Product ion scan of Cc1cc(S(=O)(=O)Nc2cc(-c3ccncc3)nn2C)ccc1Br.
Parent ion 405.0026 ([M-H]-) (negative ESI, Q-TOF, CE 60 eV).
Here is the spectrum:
78.9201 (1000) = Br-,
129.0446 (35),
158.0600 (208),
168.9648 (144) = C7H6Br-,
168.9696 (44),
172.0752 (142),
173.0834 (312) = C9H9N4-,
232.9297 (198) = C7H6BrO2S-
